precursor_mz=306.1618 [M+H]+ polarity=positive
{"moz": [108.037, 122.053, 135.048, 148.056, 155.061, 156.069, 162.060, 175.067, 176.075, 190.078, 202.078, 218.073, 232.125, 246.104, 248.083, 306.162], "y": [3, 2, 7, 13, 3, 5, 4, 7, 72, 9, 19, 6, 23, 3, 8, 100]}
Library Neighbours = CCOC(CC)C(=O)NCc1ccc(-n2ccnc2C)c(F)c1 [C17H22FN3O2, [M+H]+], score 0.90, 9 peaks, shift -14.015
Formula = C16H20FN3O2
Fragments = 248.083 C12H11FN3O2+, 232.125 C13H15FN3+, 202.078 C11H9FN3+, 190.078 C10H9FN3+, 176.075 C10H9FN2+
Rdbe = 8
Smiles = CCOC(CC)C(=O)NCc1ccc(-n2ccnc2)c(F)c1
Instrument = Bruker timsTOF Pro 2
Collision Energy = 20/40/60 eV combined
Ccs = 182.6
